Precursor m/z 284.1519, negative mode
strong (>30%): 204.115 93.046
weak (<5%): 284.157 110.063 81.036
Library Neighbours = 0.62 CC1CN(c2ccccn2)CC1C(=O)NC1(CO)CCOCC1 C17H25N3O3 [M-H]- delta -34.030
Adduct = [M-H]-
Formula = C15H19N5O
Groups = amide; tertiary amine; pyridine; piperidine; imidazole
Smiles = N1(Cc2ncc[nH]2)CCCC(C(=O)Nc2ccccn2)C1
Instrument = Bruker timsTOF Pro 2
Collision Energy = 20/40/60 eV combined
Ccs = 165.5
